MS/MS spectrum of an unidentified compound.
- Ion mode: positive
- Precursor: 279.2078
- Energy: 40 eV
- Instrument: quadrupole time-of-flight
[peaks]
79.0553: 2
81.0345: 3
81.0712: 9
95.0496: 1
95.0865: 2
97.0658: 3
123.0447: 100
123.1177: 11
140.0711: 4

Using [M+H]+, the arithmetic 279.2078 - 1.0073 gives 278.2005 Da for M.
Of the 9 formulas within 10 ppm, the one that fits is C16H26N2O2 (+3.9 ppm, RDBE 5).
Given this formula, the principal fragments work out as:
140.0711 C7H10NO2+, loss of C9H17N
123.1177 C9H15+, loss of C7H12N2O2
123.0447 C7H7O2+, loss of C9H20N2
97.0658 C6H9O+, loss of C10H18N2O
81.0712 C6H9+, loss of C10H18N2O2
81.0345 C5H5O+, loss of C11H22N2O
Putative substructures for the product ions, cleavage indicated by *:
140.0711 *NC(=O)c1cc(C)oc1C
123.0447 *C(=O)c1cc(C)oc1C
97.0658 *c1cc(C)oc1C
Formula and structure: C16H26N2O2; Cc1cc(C(=O)NC2CC(C)(C)NC(C)(C)C2)c(C)o1
